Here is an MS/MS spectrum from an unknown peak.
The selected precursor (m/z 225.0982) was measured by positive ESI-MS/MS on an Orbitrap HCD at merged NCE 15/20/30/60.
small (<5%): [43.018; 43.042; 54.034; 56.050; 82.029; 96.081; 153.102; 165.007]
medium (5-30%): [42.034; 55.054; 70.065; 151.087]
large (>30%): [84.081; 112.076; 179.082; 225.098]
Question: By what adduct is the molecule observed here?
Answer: [M+H]+
Question: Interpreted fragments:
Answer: 112.076 C6H10NO+; 84.081 C5H10N+; 70.065 C4H8N+; 55.054 C4H7+; 42.034 C2H4N+
Question: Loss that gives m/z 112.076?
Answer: C3H3N3O2
Question: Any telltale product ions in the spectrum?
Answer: 70.065 = pyrrolinium (proline/pyrrolidine immonium)
Question: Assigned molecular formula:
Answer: C9H12N4O3
Question: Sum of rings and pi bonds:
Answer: 6
Question: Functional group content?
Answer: carboxylic acid; amide; pyrrolidine
Question: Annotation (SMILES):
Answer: O=C(O)c1cn(CC(=O)N2CCCC2)nn1
